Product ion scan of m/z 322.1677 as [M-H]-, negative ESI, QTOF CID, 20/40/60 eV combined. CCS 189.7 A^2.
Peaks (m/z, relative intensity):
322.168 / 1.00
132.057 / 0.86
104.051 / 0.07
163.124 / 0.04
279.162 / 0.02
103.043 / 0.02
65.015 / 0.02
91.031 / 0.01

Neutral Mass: 323.1746
Precursor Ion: C18H20N5O-
Formula: C18H21N5O
Rdbe: 11
Groups: amide; pyridine; pyrazole; pyrimidine
Smiles: Cc1nc2ccnn2cc1C(=O)Nc1ccc(CCC(C)C)cn1
